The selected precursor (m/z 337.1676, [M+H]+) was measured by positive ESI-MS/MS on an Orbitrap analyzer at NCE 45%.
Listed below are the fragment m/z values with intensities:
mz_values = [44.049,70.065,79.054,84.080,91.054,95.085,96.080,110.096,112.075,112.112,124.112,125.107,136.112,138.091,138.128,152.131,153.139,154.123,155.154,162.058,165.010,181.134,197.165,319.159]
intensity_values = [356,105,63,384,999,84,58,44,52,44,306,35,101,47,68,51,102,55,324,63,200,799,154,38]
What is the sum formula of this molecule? C18H25ClN2O2. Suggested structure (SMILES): CN1CCCC1C1CCCN1C(=O)CC(O)c1ccc(Cl)cc1.
